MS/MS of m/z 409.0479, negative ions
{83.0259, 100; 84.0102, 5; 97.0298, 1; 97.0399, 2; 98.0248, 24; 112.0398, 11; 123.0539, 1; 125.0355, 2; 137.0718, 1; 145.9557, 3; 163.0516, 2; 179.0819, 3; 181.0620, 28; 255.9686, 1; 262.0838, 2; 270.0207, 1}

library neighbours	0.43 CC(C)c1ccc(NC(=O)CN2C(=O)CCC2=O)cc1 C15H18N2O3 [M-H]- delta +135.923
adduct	[M-H]-
candidate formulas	C17H16Cl2N4O4 (+0.8 ppm), C10H17F6O8P (-3.3 ppm), C15H11F5N2O6 (+3.5 ppm), C14H13ClFN8O2P (-4.8 ppm); 271 CHNOPSFCl formulas within 10 ppm
formula	C17H16Cl2N4O4
fragments	181.0620 C8H9N2O3-, 145.9557 C5H2Cl2N-, 112.0398 C5H6NO2-, 98.0248 C4H4NO2-, 84.0102 C3H2NO2-, 83.0259 C3H3N2O-
smiles	O=C(NC1C2CC1N(C(=O)CN1C(=O)CCC1=O)C2)c1ncc(Cl)cc1Cl
instrument	Bruker timsTOF Pro 2
collision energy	40 eV
ccs	187.2
